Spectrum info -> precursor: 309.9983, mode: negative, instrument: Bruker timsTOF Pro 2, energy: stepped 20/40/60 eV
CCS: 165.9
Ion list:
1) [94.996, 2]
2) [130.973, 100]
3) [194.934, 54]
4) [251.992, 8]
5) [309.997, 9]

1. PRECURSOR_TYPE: [M-H]-
2. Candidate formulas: C10H14ClNO4S2 (+1.0 ppm), C15H5NO7 (-3.3 ppm), C10H5N3O9 (+9.6 ppm); 72 CHNOPSFCl formulas within 10 ppm
3. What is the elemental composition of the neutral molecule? C10H14ClNO4S2
4. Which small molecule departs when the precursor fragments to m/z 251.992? C2H2O2
5. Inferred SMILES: CCCN(CC(=O)O)S(=O)(=O)c1cc(C)c(Cl)s1
